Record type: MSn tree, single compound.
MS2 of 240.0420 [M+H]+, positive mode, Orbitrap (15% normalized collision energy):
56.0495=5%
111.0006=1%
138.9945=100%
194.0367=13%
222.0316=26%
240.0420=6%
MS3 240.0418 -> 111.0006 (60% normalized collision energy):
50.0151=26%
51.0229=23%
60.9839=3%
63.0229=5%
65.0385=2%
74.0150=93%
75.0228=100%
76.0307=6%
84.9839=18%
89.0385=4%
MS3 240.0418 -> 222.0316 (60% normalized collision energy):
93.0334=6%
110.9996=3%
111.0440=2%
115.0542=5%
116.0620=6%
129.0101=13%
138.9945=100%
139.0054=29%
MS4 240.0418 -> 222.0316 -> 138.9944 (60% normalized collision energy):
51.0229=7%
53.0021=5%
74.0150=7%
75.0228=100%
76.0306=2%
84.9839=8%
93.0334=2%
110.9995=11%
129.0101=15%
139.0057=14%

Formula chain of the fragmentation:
C11H11ClNO3+ -(C5H7NO3)-> C6H4Cl+
C11H11ClNO3+ -(H2O)-> C11H9ClNO2+ -(C4H5NO)-> C7H4ClO+
1. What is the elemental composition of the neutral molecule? C11H10ClNO3
2. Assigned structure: O=C(NC1(C(=O)O)CC1)c1ccccc1Cl
